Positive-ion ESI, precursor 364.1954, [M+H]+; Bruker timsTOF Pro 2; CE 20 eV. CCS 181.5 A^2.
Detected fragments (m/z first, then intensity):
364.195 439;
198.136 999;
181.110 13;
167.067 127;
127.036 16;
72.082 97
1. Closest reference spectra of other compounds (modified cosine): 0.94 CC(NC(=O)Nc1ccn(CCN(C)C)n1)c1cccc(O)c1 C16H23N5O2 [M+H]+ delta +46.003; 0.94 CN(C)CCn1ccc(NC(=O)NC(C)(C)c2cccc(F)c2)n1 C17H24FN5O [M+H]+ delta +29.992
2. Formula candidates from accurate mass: C18H23F2N5O (+2.9 ppm), C12H25F4N5O3 (-3.4 ppm), C19H32Cl2FN (-4.0 ppm), C17H27F2NO5 (+6.6 ppm); 37 CHNOPSFCl formulas within 10 ppm
3. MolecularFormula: C18H23F2N5O
4. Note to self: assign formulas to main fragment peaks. 198.136 C8H16N5O+; 167.067 C10H9F2+; 72.082 C4H10N+
5. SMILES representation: CN(C)CCn1ccc(NC(=O)NC2(c3c(F)cccc3F)CCC2)n1
6. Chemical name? 3-[1-(2,6-difluorophenyl)cyclobutyl]-1-{1-[2-(dimethylamino)ethyl]-1H-pyrazol-3-yl}urea
